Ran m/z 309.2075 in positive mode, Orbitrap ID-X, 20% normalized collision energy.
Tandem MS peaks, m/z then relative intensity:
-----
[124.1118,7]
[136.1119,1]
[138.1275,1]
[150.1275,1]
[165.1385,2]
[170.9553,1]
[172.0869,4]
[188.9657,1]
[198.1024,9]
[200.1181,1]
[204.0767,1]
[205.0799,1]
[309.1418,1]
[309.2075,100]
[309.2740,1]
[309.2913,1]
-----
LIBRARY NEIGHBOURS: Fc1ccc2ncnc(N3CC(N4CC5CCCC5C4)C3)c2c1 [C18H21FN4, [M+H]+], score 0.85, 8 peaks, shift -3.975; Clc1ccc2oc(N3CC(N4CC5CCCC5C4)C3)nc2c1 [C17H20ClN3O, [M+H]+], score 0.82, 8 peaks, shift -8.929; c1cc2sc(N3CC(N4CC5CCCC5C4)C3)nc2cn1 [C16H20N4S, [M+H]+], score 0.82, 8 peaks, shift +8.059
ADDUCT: [M+H]+
NEUTRAL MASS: 308.2001
FORMULA: C19H24N4
SMILES: Cc1nnc(N2CC(N3CC4CCCC4C3)C2)c2ccccc12
